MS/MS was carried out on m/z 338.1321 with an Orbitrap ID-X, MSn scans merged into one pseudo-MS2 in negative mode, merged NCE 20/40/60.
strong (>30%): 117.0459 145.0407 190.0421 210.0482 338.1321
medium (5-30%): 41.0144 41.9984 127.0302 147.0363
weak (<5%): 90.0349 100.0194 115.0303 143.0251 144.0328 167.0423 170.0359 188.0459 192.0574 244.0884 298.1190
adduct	[M-H]-
candidate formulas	C16H19F2N3O3 (-0.2 ppm), C11H25N5O3S2 (-1.5 ppm), C11H17N9O4 (-2.9 ppm); 27 CHNOPSFCl formulas within 5 ppm
formula	C16H19F2N3O3
smiles	O=C(NC1(CCO)CCOCC1)c1cccc2[nH]c(C(F)F)nc12
